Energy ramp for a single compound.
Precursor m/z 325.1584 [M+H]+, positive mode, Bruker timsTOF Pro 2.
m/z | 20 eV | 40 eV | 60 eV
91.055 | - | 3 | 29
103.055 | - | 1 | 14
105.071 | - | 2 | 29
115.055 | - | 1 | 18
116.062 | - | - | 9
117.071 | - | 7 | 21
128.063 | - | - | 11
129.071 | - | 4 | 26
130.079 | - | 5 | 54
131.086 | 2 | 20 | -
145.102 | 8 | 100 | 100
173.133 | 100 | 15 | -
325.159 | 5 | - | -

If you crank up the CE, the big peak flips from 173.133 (C13H17+) to 145.102 (C11H13+).
1. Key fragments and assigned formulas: 173.133 C13H17+, 145.102 C11H13+, 131.086 C10H11+, 130.079 C10H10+, 129.071 C10H9+, 128.063 C10H8+, 117.071 C9H9+, 105.071 C8H9+
2. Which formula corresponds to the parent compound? C16H24N2O3S
3. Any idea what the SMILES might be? CC(C)c1ccc(C2(C(=O)NCCS(N)(=O)=O)CCC2)cc1
4. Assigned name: 1-[4-(propan-2-yl)phenyl]-N-(2-sulfamoylethyl)cyclobutane-1-carboxamide
